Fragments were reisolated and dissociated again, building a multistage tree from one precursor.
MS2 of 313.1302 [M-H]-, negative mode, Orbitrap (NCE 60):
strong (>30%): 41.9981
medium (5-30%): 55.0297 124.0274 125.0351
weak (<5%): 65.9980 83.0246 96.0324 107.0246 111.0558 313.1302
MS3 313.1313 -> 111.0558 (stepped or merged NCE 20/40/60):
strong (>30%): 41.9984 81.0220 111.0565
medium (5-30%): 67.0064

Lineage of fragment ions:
C16H17N4O3- -(C11H10N2O2)-> C5H7N2O-
Elemental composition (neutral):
C16H18N4O3
Elucidated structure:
Cn1c(=O)[nH]cc(C(=O)N2CC(N)C(c3ccccc3)C2)c1=O
Putative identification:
5-[(3S,4R)-3-amino-4-phenylpyrrolidine-1-carbonyl]-3-methyl-1,2,3,4-tetrahydropyrimidine-2,4-dione
